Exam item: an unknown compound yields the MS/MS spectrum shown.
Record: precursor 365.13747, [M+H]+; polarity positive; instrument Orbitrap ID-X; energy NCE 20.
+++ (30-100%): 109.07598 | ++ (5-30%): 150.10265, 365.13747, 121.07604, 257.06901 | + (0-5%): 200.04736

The [M+H]+ assignment implies a neutral mass of 365.13747 - 1.0073 = 364.1302 Da.
formula_candidates=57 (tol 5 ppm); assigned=C17H21ClN4O3; error=-0.1 ppm; rdbe=9
Identify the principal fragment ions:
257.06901 C11H14ClN2O3+, loss of C6H8N2
200.04736 C9H11ClNO2+, loss of C8H11N3O
150.10265 C8H12N3+, loss of C9H10ClNO3
121.07604 C7H9N2+, loss of C10H13ClN2O3
109.07598 C6H9N2+, loss of C11H13ClN2O3
Parts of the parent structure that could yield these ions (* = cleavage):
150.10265 *CN1CCc2c(ncn2C)C1
121.07604 *CCc1c(C*)ncn1C
Formula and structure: C17H21ClN4O3; COc1cc(OC)c(NC(=O)CN2CCc3c(ncn3C)C2)cc1Cl
